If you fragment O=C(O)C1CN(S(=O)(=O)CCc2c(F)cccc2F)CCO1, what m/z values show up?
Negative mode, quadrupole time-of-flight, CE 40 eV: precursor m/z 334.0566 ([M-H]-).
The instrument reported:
	63.9612/3 = O2S-
	64.9696/2 = HO2S-
	75.9855/36 = CH2NOS-
	105.9961/19 = C2H4NO2S-
	130.0507/100
	150.0232/25 = C4H8NO3S-
	156.0326/12
Collision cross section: 182.3
